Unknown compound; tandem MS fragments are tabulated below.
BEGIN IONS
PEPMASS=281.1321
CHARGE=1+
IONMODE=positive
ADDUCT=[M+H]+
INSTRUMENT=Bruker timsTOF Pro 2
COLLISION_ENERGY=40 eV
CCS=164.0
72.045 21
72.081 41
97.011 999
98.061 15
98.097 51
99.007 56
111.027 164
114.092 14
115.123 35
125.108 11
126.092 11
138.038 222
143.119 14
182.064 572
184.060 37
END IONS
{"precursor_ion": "C14H21N2O2S+", "diagnostic_ions": "72.081 = valine immonium", "formula": "C14H20N2O2S", "rdbe": "6", "groups": "amide; lactam; piperazine; thiophene", "smiles": "CC(C)C1C(=O)NCCN1C(=O)CCc1ccsc1"}
